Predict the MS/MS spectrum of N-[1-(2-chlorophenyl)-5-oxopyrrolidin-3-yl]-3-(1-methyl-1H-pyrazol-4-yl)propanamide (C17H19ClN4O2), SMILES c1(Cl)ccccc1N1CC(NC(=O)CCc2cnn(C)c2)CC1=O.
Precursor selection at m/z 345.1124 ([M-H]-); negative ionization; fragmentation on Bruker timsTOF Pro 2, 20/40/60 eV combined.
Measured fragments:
mass_to_charge = [81.0456, 126.0107, 150.0102, 152.0826, 192.0219, 192.1137, 303.1014, 345.1132]
h = [12, 6, 6, 91, 30, 3, 6, 100]
CCS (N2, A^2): 180.7
